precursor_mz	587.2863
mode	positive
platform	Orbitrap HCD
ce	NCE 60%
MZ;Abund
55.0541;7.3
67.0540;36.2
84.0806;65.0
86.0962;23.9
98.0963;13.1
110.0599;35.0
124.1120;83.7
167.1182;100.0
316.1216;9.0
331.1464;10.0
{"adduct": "[M+H]+", "neutral_mass": "586.2791", "formula": "C33H38N4O6", "fragments": "167.1182 C9H15N2O+; 124.1120 C8H14N+; 84.0806 C5H10N+", "diagnostic_ions": "84.0806 = tetrahydropyridinium (piperidine type)", "groups": "lactone, alcohol, tertiary amine, carbamate, benzene ring, pyridine, piperidine", "smiles": "CCc1c2c(nc3ccc(OC(=O)N4CCC(N5CCCCC5)CC4)cc13)-c1cc3c(c(=O)n1C2)COC(=O)C3(O)CC", "name": "irinotecan", "reported_from": "Taiwanofungus camphoratus, Glycyrrhiza glabra"}
